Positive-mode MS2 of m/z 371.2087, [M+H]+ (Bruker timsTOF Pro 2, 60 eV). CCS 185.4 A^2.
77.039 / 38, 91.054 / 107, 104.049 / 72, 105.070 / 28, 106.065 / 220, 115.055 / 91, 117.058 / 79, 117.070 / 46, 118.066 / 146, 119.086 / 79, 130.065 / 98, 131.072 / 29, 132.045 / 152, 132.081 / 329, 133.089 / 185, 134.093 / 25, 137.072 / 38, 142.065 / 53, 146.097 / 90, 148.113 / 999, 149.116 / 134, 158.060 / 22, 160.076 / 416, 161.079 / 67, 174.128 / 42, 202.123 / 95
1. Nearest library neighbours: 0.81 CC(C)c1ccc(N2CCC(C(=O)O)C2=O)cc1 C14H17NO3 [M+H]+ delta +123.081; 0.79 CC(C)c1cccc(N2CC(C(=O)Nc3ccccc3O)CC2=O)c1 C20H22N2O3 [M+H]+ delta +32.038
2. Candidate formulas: C17H27FN4O4 (-0.6 ppm), C17H35FO3S2 (+0.7 ppm), C20H26N4O3 (+2.5 ppm), C20H26F4N2 (-4.8 ppm), C25H26N2O (-8.3 ppm); 55 CHNOPSFCl formulas within 10 ppm
3. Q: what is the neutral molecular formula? C20H26N4O3
4. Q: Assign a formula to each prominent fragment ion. 160.076 C10H10NO+, 148.113 C10H14N+, 132.081 C9H10N+
5. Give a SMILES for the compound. CC(=O)NC(C)(C)c1noc(C2CC(=O)N(c3cccc(C(C)C)c3)C2)n1
6. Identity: N-[2-(5-{5-oxo-1-[3-(propan-2-yl)phenyl]pyrrolidin-3-yl}-1,2,4-oxadiazol-3-yl)propan-2-yl]acetamide
